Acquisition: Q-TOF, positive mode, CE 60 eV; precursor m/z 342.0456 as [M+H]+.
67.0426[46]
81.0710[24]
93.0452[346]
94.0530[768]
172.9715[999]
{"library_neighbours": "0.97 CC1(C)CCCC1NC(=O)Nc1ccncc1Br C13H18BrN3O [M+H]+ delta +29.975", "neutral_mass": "341.0375", "formula": "C13H16BrN3O3", "precursor_ion": "C13H17BrN3O3+", "groups": "carboxylic acid, urea, pyridine, aryl bromide", "smiles": "O=C(Nc1ccncc1Br)NC1CCC(C(=O)O)CC1"}
